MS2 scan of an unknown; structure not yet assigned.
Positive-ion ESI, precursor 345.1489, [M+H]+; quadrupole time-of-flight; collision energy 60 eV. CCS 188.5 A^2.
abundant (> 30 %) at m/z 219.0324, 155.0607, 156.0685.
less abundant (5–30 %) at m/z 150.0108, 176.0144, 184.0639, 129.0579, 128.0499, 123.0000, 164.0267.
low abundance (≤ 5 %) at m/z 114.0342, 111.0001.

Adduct [M+H]+ -> M = 345.1489 - 1.0073 = 344.1416 Da
Taking C18H21ClN4O from the 69 candidates at 10 ppm (+3.6 ppm error, RDBE 10).
Sub-formulas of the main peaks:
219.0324 C11H8ClN2O+, loss of C7H14N2
156.0685 C10H8N2+, loss of C8H14ClN2O
155.0607 C10H7N2+, loss of C8H15ClN2O
111.0001 C6H4Cl+, loss of C12H18N4O
The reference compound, c1c(C(=O)N2CCCC3CNCC32)nn(-c2cccc(Cl)c2)c1C, has the formula C18H21ClN4O.
Stereochemistry: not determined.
